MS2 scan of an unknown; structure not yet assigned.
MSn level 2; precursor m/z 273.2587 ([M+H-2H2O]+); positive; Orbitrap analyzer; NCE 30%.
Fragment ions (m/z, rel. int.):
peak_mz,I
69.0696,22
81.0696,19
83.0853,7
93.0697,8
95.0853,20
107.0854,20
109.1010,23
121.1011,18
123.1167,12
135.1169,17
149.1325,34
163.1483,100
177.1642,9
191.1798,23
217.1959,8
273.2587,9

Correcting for [M+H-2H2O]+, the parent compound comes out at 273.2587 + 35.0139 = 308.2726 Da.
The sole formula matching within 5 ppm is C20H36O2, at +3.3 ppm with RDBE 3.
Explaining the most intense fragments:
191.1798 C14H23+, loss of C6H10
163.1483 C12H19+, loss of C8H14
149.1325 C11H17+, loss of C9H16
109.1010 C8H13+, loss of C12H20
69.0696 C5H9+, loss of C15H24
Suggested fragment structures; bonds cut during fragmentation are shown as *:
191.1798 *C1C(*)(C)CCC2C(C)(C)CCCC12C
149.1325 *CCC1C(*)(C)CCCC1(C)C
Name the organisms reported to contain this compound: Salvia sclarea, Cistus creticus, Jungermannia infusca, Vitex agnus-castus, among others
Everything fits Sclareol, C20H36O2, SMILES C=CC(C)(O)CCC1C(C)(O)CCC2C(C)(C)CCCC21C.
